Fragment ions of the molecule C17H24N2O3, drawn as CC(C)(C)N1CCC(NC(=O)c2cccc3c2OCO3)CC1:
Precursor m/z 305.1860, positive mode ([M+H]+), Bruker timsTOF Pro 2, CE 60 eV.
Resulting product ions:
m/z | intensidad | asignación
149.0239 | 100 | C8H5O3+
121.0291 | 9 | C7H5O2+
93.0341 | 2 | C6H5O+
84.0812 | 5 | C5H10N+
